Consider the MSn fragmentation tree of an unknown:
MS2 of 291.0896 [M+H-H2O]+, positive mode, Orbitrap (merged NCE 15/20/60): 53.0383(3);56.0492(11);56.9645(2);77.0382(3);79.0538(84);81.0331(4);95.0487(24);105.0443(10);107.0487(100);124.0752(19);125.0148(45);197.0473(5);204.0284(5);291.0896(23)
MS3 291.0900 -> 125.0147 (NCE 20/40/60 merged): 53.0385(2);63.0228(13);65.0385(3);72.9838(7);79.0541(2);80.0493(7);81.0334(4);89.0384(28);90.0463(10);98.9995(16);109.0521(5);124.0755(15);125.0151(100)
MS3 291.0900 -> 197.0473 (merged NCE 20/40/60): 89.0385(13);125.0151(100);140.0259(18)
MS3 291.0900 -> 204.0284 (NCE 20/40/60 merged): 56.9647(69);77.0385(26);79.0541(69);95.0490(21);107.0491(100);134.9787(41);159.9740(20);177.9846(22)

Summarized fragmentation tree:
C15H16ClN2O2+ -(C8H10N2O2)-> C7H6Cl+
C15H16ClN2O2+ -(C6H6O)-> C9H10ClN2O+
formula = C15H17ClN2O3
smiles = O=C(NCCC(O)c1ccco1)NCc1ccc(Cl)cc1
